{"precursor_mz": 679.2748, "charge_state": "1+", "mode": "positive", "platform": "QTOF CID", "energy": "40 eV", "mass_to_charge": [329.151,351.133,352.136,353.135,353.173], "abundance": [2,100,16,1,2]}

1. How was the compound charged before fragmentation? [2M+Na]+
2. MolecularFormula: C18H20N2O4
